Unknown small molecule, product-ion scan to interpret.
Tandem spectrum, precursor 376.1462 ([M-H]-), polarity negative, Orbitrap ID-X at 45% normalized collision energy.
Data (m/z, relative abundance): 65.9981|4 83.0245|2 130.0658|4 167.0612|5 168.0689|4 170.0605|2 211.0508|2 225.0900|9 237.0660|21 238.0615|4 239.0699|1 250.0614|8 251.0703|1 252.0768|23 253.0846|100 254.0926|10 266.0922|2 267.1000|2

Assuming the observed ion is [M-H]-, M is 376.1462 + 1.0073 = 377.1535 Da.
46 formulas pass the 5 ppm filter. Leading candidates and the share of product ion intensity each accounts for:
C12H18F3N9O2 -0.2 ppm, 96%
C22H20FN3O2 -1.3 ppm, 99%
C13H22F2N7O2P -1.6 ppm, 99%
C14H22ClF2N7O -2.0 ppm, 96%
C17H23N5O3S +3.5 ppm, 96%
Candidate C22H20FN3O2 preferred (-1.3 ppm, RDBE 14); candidates such as C13H22F2N7O2P achieve the same coverage only with more heteroatom kinds.
Annotated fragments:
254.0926 C14H12N3O2-, loss of C8H7F
253.0846 C14H11N3O2-, loss of C8H8F
252.0768 C14H10N3O2-, loss of C8H9F
250.0614 C14H8N3O2-, loss of C8H11F
238.0615 C13H8N3O2-, loss of C9H11F
237.0660 C14H9N2O2-, loss of C8H10FN
168.0689 C11H8N2-, loss of C11H11FNO2
167.0612 C11H7N2-, loss of C11H12FNO2
65.9981 C3NO-, loss of C19H19FN2O
Substructure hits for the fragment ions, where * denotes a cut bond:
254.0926 *NC1=C(c2c(C)[nH]c3ccccc23)C(=O)N(C)C1=O
253.0846 *NC1=C(c2c(C)[nH]c3ccccc23)C(=O)N(C)C1=O
252.0768 *NC1=C(c2c(C)[nH]c3ccccc23)C(=O)N(C)C1=O
237.0660 *C1=C(c2c(C)[nH]c3ccccc23)C(=O)N(C)C1=O
Top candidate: IM-12, C22H20FN3O2, SMILES c1cc(CCNC2=C(c3c(C)[nH]c4ccccc34)C(=O)N(C)C2=O)ccc1F
Identify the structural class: Amino acids, peptides, and analogues
